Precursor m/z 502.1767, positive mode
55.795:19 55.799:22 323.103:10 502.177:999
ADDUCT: [M+H]+
CANDIDATE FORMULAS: C28H24FN3O5 (-1.1 ppm), C29H20FN7O (-3.8 ppm), C15H30F2N9O2PS2 (+4.9 ppm); 187 CHNOPSFCl formulas within 5 ppm
FORMULA: C28H24FN3O5
CLASS: Ethers
NAME: Cabozantinib
SMILES: COc1cc2nccc(Oc3ccc(NC(=O)C4(C(=O)Nc5ccc(F)cc5)CC4)cc3)c2cc1OC
INSTRUMENT: Orbitrap ID-X
COLLISION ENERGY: NCE 20%
